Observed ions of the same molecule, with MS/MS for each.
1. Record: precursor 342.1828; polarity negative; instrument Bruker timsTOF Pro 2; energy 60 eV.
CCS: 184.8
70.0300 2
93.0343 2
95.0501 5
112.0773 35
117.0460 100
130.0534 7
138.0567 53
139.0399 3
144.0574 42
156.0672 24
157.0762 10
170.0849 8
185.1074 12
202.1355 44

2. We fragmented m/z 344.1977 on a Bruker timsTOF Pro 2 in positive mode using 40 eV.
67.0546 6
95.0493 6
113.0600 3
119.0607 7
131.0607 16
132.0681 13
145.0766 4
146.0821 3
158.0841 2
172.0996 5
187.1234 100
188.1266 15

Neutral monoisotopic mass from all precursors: 343.1901 from 342.1828 as [M-H]-; 343.1904 from 344.1977 as [M+H]+.
Candidate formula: C19H25N3O3
What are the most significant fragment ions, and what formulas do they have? from the [M+H]+ precursor, 187.1234 C12H15N2+; 132.0681 C8H8N2+; 131.0607 C8H7N2+; 119.0607 C7H7N2+; 95.0493 C6H7O+
Report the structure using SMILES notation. CCC(C)C(NC(=O)C1CCC(C(=O)O)C1)c1nc2ccccc2[nH]1
